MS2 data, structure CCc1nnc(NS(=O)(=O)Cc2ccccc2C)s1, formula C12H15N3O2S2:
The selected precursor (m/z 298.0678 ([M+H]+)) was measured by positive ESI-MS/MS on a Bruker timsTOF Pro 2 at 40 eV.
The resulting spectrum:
strong (>30%): 105.070
medium (5-30%): 77.038 79.054 103.054 130.044
CCS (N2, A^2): 160.1
